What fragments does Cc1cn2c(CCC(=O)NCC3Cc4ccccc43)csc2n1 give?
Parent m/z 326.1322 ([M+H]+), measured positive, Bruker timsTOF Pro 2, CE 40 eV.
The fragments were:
**M, 5–30 %** 133.077 134.097 153.039
**S, > 30 %** 151.033 152.041 165.049 193.044 326.132
